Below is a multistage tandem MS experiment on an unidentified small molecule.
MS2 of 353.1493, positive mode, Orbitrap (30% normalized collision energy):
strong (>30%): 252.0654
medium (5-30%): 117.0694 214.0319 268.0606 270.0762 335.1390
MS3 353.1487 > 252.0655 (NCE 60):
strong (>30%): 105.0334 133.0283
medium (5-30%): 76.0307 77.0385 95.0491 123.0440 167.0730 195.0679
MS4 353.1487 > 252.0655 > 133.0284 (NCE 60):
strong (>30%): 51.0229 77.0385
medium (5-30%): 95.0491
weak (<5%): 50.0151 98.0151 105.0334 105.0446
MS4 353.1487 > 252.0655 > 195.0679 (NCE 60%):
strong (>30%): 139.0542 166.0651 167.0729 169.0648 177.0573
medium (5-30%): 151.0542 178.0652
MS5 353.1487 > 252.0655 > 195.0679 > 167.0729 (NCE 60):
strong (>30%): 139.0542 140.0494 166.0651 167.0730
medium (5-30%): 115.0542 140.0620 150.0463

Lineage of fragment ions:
C20H21N2O4+ -(C5H11NO)-> C15H10NO3+ -(C7H5NO)-> C8H5O2+
C20H21N2O4+ -(C5H11NO)-> C15H10NO3+ -(C2HO2)-> C13H9NO+ -(CO)-> C12H9N+
{"adduct": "[M+H]+", "formula": "C20H20N2O4", "smiles": "c1ccc(C(=O)Nc2cccc(C(=O)N3CCCCC3)c2)cc1C(=O)O"}
